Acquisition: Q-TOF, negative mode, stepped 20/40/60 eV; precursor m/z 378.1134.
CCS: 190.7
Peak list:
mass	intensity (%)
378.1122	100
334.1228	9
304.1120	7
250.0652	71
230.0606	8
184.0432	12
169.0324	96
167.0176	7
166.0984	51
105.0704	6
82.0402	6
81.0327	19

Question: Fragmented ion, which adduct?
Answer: [M-H]-
Question: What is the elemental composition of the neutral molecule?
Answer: C17H21N3O5S
Question: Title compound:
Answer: 2-ethyl-5-{[1-(oxan-4-yl)-1H-pyrazol-3-yl]sulfamoyl}benzoic acid
Question: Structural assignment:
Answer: CCc1ccc(S(=O)(=O)Nc2ccn(C3CCOCC3)n2)cc1C(=O)O
